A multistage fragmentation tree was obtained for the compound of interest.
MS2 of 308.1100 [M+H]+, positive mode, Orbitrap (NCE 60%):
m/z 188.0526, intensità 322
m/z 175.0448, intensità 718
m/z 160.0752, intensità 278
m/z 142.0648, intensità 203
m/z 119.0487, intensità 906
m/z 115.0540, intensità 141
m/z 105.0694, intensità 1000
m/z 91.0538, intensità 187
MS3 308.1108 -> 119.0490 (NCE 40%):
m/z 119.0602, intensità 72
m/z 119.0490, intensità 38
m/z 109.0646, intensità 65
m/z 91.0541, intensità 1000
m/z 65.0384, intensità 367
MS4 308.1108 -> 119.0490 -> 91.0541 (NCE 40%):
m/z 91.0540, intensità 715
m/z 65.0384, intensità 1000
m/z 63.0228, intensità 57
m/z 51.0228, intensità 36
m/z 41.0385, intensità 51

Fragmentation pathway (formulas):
C19H18NOS+ -(C11H11NS)-> C8H7O+ -(CO)-> C7H7+
Formula: C19H17NOS
Smiles: Cc1ccc(C(=O)CSc2cc(C)c3ccccc3n2)cc1
